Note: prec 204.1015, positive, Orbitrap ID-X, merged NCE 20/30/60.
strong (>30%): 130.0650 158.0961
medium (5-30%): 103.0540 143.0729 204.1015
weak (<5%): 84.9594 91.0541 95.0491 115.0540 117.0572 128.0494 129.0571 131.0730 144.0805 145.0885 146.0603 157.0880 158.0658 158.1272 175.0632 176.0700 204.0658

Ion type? [M+H]+
Formula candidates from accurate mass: C12H13NO2 (-2.0 ppm), C7H14ClN5 (+2.2 ppm), C7H13F4NO (+4.4 ppm)
What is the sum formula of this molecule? C12H13NO2
Report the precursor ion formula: C12H14NO2+
Annotated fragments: 158.0961 C11H12N+, 143.0729 C10H9N+, 130.0650 C9H8N+
What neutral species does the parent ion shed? CH2O2 (formic acid (or H2O + CO)) to 158.0961
Any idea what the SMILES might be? CCn1cc(CC(=O)O)c2ccccc21
